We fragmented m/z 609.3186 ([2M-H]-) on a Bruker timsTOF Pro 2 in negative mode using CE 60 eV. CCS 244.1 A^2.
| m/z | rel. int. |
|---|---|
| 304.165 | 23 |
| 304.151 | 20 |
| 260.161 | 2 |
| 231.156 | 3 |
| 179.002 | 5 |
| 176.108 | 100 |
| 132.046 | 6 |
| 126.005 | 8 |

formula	C17H23NO4
smiles	CC(C)(C(=O)NCc1cccc(C(=O)O)c1)C1CCCCO1
name	3-{[2-methyl-2-(oxan-2-yl)propanamido]methyl}benzoic acid
